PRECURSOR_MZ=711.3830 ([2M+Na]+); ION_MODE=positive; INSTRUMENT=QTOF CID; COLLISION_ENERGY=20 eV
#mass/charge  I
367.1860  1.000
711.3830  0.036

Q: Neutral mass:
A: 344.1961
Q: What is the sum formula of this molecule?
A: C17H24N6O2
Q: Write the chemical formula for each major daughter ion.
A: 367.1860 C17H24N6NaO2+
